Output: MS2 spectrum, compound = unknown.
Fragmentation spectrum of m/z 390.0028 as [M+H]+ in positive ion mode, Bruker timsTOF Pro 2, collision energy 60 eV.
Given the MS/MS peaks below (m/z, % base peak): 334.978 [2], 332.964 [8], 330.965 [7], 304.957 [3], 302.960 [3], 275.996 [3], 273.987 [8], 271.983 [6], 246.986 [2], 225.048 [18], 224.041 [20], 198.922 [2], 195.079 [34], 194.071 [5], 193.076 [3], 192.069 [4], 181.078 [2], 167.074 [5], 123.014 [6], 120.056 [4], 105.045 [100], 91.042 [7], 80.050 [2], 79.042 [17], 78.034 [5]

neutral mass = 388.9946
precursor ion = C15H13BrN5OS+
fragments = 330.965 C13H8BrN4S+; 79.042 C5H5N+; 78.034 C5H4N+
formula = C15H12BrN5OS
rdbe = 12
smiles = NC(=O)CSc1nnc(-c2ccncc2)n1-c1ccc(Br)cc1
